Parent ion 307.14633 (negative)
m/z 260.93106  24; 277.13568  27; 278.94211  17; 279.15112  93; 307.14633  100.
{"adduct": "[M-H]-", "formula": "C16H21FN2O3", "fragments": "279.15112 C15H20FN2O2-, 277.13568 C15H18FN2O2-", "smiles": "Cc1ccc(CNC(=O)CN2CCCCC(O)C2=O)cc1F", "name": "N-[(3-fluoro-4-methylphenyl)methyl]-2-(3-hydroxy-2-oxoazepan-1-yl)acetamide", "instrument": "Orbitrap ID-X", "collision_energy": "NCE 20"}
